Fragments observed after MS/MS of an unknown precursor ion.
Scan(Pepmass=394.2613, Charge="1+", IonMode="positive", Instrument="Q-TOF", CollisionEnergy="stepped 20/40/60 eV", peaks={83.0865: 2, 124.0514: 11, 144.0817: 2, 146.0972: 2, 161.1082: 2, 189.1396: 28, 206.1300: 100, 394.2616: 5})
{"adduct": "[M+H]+", "formula": "C23H31N5O", "smiles": "Cn1cc(NC(=O)N2CCCN3c4ccccc4CC3C2)c(C2CCCCC2)n1", "name": "N-(3-cyclohexyl-1-methyl-1H-pyrazol-4-yl)-1H,2H,3H,4H,5H,11H,11aH-[1,4]diazepino[1,2-a]indole-2-carboxamide"}
